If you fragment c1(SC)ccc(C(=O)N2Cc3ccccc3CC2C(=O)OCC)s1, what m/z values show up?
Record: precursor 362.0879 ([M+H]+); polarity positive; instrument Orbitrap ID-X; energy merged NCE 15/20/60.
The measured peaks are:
{"MZ": [156.9777, 85.0105, 204.1023, 288.0521, 316.0466, 128.9828], "ab": [100, 31, 5, 5, 3, 3]}
